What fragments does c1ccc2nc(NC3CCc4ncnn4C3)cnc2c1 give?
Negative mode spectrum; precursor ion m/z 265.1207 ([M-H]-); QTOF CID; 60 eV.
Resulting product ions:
81.0331/44, 82.0411/100, 96.0563/4, 117.0456/76, 141.0455/6,
143.0611/43, 144.0570/95, 168.0572/6
Collision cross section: 161.4
